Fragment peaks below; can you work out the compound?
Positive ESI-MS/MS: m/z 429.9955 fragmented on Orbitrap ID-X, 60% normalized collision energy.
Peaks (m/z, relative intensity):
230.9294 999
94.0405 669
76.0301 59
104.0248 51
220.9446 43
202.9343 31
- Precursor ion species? [M+H]+
- Give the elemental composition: C16H16INO3S
- Which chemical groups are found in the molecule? ester, amide, methoxy, benzene ring, thiophene
- Assigned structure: N(C(=O)c1ccccc1I)c1sc(C(C)C)cc1C(=O)OC
